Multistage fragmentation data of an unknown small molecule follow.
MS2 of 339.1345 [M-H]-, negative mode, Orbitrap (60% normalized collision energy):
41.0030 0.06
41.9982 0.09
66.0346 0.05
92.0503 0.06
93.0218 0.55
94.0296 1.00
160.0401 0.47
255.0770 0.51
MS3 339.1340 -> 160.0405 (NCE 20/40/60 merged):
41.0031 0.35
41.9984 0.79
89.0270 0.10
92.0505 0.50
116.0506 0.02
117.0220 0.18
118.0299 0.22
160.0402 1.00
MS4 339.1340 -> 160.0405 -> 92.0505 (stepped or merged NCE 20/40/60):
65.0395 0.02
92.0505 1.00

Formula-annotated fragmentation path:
C19H19N2O4- -(C10H13NO2)-> C9H6NO2- -(C3O2)-> C6H6N-
Which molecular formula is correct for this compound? C19H20N2O4. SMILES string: CC(=O)c1ccc(NC(=O)c2ccnc(OC3CCOCC3)c2)cc1.
